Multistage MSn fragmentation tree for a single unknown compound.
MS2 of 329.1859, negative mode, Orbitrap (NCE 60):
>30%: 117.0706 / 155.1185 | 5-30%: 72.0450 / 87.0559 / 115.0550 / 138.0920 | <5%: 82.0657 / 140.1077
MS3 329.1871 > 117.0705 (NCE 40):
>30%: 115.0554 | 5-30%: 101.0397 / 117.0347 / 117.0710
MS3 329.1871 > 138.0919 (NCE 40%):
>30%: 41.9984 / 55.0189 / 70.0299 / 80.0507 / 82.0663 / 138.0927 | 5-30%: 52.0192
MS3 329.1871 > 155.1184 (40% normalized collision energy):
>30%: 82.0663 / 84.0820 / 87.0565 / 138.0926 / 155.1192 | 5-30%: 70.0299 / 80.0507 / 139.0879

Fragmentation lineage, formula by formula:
C19H25N2O3- -(C10H16N2O3)-> C9H9-
C19H25N2O3- -(C11H13NO2)-> C8H12NO-
C19H25N2O3- -(C11H10O2)-> C8H15N2O-
Q: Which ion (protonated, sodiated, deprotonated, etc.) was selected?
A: [M-H]-
Q: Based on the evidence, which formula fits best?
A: C19H26N2O3
Q: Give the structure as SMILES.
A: C1(c2ccccc2)CN(C(C)C(=O)NC2CCCC2)CC1C(=O)O
